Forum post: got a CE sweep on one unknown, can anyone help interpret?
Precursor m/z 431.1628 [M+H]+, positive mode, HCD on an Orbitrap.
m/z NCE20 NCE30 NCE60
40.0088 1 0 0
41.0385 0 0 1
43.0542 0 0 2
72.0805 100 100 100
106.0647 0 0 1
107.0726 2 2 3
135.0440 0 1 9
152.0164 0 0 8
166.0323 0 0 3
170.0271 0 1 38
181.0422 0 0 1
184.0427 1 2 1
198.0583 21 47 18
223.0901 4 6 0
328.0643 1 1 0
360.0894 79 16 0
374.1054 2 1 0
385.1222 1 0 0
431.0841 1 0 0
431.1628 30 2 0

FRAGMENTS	360.0894 C18H18NO5S+; 198.0583 C9H12NO2S+; 170.0271 C7H8NO2S+; 72.0805 C4H10N+
FORMULA	C22H26N2O5S
SMILES	CCOC(=O)c1c(NC(=O)Cc2ccc3c(c2)OCO3)sc2c1CCN(C(C)C)C2
